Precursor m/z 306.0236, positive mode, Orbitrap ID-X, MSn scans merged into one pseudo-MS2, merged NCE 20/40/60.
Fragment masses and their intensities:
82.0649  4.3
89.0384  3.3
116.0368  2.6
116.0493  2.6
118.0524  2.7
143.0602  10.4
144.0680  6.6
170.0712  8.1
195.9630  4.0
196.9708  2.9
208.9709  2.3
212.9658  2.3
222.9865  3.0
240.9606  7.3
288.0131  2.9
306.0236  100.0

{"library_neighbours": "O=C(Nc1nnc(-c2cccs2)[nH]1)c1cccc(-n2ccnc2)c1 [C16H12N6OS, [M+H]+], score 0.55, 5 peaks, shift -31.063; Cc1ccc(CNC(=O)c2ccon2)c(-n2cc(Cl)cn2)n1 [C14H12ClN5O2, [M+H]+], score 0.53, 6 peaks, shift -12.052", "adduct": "[M+H]+", "formula": "C13H12BrN3O", "fragments": "170.0712 C10H8N3+; 144.0680 C9H8N2+; 143.0602 C9H7N2+", "smiles": "C1CN(C2CC2)C(=O)c2c(Br)c3ncccc3n21"}
